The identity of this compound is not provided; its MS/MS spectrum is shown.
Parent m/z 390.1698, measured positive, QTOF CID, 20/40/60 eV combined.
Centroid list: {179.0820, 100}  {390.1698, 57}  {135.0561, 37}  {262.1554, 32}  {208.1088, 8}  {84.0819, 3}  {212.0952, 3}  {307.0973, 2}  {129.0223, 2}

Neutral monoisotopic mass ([M+H]+): 390.1698 - 1.0073 = 389.1625 Da
Elemental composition C19H24ClN5O2 (+1.7 ppm, RDBE 10), picked from 96 formulas within 10 ppm.
Fragment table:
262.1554 C14H20N3O2+, loss of C5H5ClN2
208.1088 C10H14N3O2+, loss of C9H11ClN2
179.0820 C9H11N2O2+, loss of C10H14ClN3
135.0561 C7H7N2O+, loss of C12H18ClN3O
84.0819 C5H10N+, loss of C14H15ClN4O2; tetrahydropyridinium (piperidine type)
Substructure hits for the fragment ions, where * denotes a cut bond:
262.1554 *C1CCN(C(=O)c2n[nH]c3c2CC(C)OC3C)CC1
179.0820 *C(=O)c1n[nH]c2c1CC(C)OC2C
84.0819 *C1CCN(*)CC1
Note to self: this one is CC1Cc2c(C(=O)N3CCC(Nc4ncccc4Cl)CC3)n[nH]c2C(C)O1, C19H24ClN5O2.
